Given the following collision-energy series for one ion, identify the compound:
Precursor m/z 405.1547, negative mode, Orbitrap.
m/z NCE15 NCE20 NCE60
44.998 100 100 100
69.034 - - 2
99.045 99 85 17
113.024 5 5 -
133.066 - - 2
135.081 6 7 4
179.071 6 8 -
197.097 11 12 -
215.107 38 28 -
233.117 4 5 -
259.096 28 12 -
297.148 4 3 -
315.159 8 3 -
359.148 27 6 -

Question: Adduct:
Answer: [M+HCOO]-
Question: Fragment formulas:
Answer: 359.148 C20H23O6-; 259.096 C15H15O4-; 215.107 C14H15O2-; 197.097 C14H13O-; 99.045 C5H7O2-; 44.998 CHO2-
Question: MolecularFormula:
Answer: C20H24O6
Question: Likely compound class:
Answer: Terpene lactones
Question: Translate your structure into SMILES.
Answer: C=C1C(=O)OC2C(OC(=O)C(C)=CC)C(C)=CC(=O)C=C(C)CC(O)C12
